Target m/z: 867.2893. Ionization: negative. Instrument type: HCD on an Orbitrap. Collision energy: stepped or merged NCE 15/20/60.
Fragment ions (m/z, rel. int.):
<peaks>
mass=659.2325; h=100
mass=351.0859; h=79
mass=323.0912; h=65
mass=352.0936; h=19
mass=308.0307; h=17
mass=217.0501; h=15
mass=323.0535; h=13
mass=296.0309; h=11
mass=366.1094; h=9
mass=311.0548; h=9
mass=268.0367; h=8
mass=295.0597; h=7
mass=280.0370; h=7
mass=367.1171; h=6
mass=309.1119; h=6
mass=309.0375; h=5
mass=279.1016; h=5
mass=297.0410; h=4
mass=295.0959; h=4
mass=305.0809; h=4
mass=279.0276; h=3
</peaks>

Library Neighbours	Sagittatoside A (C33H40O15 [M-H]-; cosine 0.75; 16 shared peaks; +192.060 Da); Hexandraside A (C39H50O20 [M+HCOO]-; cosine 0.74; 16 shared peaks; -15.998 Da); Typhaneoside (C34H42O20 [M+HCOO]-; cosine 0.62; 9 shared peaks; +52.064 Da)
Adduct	[M+HCOO]-
Formula	C39H50O19
Precursor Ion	C40H51O21-
Np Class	Shikimates and Phenylpropanoids / Flavonoids
Smiles	COc1ccc(-c2oc3c(CC=C(C)C)c(OC4OC(CO)C(O)C(O)C4O)cc(O)c3c(=O)c2OC2OC(C)C(O)C(O)C2OC2OC(C)C(O)C(O)C2O)cc1
Name	Epimedin C
Main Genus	Epimedium
